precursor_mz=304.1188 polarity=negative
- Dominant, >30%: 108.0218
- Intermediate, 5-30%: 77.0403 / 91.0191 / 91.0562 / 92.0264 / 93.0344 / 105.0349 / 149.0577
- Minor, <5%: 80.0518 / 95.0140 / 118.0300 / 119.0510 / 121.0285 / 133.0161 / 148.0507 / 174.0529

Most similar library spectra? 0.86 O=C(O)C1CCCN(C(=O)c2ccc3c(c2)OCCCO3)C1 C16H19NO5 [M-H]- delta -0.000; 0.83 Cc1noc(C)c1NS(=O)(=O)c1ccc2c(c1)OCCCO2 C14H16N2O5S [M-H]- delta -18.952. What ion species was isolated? [M-H]-. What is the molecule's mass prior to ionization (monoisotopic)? 305.1263. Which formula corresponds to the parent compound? C16H19NO5. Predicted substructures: carboxylic acid, amide, benzene ring, pyrrolidine. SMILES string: O=C(O)CC1CCCN1C(=O)c1ccc2c(c1)OCCCO2. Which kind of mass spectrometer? Bruker timsTOF Pro 2. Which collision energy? 60 eV. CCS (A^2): 169.8.
